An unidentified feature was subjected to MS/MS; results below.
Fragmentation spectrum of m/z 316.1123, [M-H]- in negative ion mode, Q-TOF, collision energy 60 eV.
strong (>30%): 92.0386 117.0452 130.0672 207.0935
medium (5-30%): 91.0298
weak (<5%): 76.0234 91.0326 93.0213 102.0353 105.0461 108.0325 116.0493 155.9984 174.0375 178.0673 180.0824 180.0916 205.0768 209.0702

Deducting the [M-H]- adduct from the precursor gives 316.1123 + 1.0073 = 317.1196 Da.
Of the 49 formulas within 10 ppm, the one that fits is C16H19N3O2S (-0.7 ppm, RDBE 9).
Annotated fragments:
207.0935 C14H11N2-, loss of C2H7NO2S
130.0672 C9H8N-, loss of C7H10N2O2S
117.0452 C7H5N2-, loss of C9H13NO2S
92.0386 C5H4N2-, loss of C11H14NO2S
91.0298 C5H3N2-, loss of C11H15NO2S
The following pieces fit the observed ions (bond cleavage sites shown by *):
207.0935 *c1ccc(NCC2Cc3ccccc32)nc1
130.0672 *NCC1Cc2ccccc21
92.0386 *Nc1ccc(*)cn1
91.0298 *Nc1ccc(*)cn1
The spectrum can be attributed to 6-[({bicyclo[4.2.0]octa-1,3,5-trien-7-yl}methyl)amino]-N,N-dimethylpyridine-3-sulfonamide, C16H19N3O2S, CN(C)S(=O)(=O)c1ccc(NCC2Cc3ccccc32)nc1.
